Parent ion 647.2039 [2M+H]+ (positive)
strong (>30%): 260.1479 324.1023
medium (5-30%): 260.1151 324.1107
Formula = C16H18FNO3S
Rdbe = 8
Instrument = Bruker timsTOF Pro 2
Collision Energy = 20 eV
Ccs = 232.9
